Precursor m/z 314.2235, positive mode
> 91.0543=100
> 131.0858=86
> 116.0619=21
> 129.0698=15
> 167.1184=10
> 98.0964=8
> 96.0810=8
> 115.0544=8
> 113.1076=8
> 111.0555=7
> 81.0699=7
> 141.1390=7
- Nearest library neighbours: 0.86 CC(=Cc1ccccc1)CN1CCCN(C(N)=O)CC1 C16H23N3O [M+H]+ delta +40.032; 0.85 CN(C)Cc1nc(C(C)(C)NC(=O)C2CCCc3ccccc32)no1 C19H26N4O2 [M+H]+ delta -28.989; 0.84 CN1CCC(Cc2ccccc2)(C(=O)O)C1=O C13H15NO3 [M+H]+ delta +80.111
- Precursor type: [M+H]+
- Which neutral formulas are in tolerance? C19H27N3O (+2.6 ppm), C17H32NO2P (-2.7 ppm), C16H31N3OS (-8.2 ppm); 11 CHNOPSFCl formulas within 10 ppm
- Predicted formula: C19H27N3O
- What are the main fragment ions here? 131.0858 C10H11+; 116.0619 C9H8+; 91.0543 C7H7+
- Translate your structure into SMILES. CN1C2CCC1CN(C(=O)NC1CCCc3ccccc31)CC2
- Which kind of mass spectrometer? Bruker timsTOF Pro 2
- Energy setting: 60 eV
- Collision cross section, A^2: 178.8
